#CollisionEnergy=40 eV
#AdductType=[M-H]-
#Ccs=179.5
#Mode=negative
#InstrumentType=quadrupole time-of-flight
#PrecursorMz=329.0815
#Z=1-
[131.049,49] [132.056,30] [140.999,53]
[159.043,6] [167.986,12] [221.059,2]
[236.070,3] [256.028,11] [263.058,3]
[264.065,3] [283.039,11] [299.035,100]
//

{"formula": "C16H15ClN4O2", "groups": "amide, benzene ring, pyridine, imidazole, aryl chloride", "smiles": "CCOc1c(Cl)cccc1NC(=O)c1cnc2[nH]c(C)nc2c1"}
